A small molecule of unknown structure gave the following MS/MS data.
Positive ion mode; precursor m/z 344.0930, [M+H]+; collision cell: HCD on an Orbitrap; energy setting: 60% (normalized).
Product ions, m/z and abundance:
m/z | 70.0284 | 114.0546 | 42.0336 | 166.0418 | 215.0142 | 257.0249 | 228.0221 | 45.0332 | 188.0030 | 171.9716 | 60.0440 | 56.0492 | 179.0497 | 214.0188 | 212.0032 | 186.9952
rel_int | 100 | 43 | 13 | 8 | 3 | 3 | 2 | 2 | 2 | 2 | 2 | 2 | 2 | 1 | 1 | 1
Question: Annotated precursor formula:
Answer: C15H20Cl2N3O2+
Question: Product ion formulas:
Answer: 114.0546 C5H8NO2+; 70.0284 C3H4NO+; 42.0336 C2H4N+
Question: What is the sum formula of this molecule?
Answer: C15H19Cl2N3O2
Question: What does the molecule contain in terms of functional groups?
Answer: aniline nitrogen; urea; benzene ring; piperazine; morpholine; aryl chloride
Question: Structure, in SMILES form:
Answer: O=C(N1CCOCC1)N1CCN(c2ccc(Cl)c(Cl)c2)CC1
